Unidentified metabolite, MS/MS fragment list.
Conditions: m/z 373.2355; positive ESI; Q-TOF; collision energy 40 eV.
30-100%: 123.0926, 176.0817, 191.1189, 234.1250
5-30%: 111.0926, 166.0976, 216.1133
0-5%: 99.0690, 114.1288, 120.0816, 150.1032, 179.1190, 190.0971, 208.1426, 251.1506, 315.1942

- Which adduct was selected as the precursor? [M+H]+
- Neutral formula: C19H28N6O2
- Structure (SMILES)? Cc1nn(C)c(C)c1CNC(=O)NCc1ccc(N2CCOC(C)C2)nc1
